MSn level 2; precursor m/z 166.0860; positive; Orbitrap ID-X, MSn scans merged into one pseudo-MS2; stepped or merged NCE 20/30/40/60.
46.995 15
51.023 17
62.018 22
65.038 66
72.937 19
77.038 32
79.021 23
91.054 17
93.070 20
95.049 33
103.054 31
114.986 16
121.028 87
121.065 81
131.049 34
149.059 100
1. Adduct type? [M+H]+
2. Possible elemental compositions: C9H11NO2 (-1.5 ppm), C4H12ClN5 (+3.6 ppm)
3. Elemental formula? C9H11NO2
4. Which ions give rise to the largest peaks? 149.059 C9H9O2+; 121.065 C8H9O+; 121.028 C7H5O2+
5. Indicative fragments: 77.038 = phenyl
6. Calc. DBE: 5
7. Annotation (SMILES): CCOc1ccccc1C(N)=O
8. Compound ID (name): 2-ETHOXYBENZAMIDE
